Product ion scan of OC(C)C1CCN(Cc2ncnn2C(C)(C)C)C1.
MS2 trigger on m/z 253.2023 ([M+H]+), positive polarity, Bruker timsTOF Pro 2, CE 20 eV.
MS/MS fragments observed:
128.107:100 179.130:6 197.140:89 253.203:32
Collision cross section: 162.1
